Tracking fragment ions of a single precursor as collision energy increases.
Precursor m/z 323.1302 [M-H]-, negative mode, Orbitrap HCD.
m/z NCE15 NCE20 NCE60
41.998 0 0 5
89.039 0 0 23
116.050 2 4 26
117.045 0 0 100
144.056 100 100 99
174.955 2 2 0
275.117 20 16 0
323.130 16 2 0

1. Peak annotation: 144.056 C8H6N3-
2. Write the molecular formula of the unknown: C18H17FN4O
3. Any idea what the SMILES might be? Cc1cccc(C(=O)NCCn2cc(-c3ccccc3)nn2)c1F
